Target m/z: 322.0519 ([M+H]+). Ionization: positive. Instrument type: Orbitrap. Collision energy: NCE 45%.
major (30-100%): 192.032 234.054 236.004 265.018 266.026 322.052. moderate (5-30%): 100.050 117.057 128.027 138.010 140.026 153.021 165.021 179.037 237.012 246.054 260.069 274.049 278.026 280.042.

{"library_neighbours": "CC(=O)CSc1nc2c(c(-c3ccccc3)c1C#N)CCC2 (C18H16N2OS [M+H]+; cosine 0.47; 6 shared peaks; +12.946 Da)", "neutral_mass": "321.0451", "formula": "C13H12ClN5OS", "groups": "ketone; aniline nitrogen; thioether; benzene ring; aryl chloride", "smiles": "CC(=O)CSc1nnc2n1N=CN(c1cccc(Cl)c1)C2"}
